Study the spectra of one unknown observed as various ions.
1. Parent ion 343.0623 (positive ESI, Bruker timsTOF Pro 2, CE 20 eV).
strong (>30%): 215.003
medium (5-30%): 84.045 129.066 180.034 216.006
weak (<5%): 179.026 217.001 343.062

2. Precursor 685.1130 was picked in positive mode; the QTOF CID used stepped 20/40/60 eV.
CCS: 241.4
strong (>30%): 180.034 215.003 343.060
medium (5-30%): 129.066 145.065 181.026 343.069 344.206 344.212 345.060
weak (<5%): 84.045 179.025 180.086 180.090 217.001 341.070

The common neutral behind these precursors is 342.0550 from 343.0623 as [M+H]+, 342.0529 from 685.1130 as [2M+H]+.
{"formula": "C15H16Cl2N2O3", "fragments": "from the [M+H]+ precursor, 215.003 C10H9Cl2O+, 179.026 C10H8ClO+, 129.066 C5H9N2O2+, 84.045 C4H6NO+", "name": "(2R)-N-(8,9-dichloro-2,3,4,5-tetrahydro-1-benzoxepin-5-yl)-5-oxopyrrolidine-2-carboxamide", "smiles": "O=C1CCC(C(=O)NC2CCCOc3c2ccc(Cl)c3Cl)N1"}
